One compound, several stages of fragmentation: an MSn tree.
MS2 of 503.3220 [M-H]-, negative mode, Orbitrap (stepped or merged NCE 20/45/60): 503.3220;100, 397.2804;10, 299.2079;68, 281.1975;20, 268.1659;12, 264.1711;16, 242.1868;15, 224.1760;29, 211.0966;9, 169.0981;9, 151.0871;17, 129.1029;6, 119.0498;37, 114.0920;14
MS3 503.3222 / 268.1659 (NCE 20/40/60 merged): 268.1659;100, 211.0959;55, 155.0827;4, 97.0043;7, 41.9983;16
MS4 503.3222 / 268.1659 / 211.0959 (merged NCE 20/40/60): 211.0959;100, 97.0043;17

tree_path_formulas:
C27H43N4O5-, minus C14H21NO2 gives C13H22N3O3-, minus C4H9 gives C9H13N3O3-
1. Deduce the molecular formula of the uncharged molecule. C27H44N4O5
2. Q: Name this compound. dihexa
3. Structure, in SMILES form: CCCCCC(=O)NC(Cc1ccc(O)cc1)C(=O)NC(C(=O)NCCCCCC(N)=O)C(C)CC
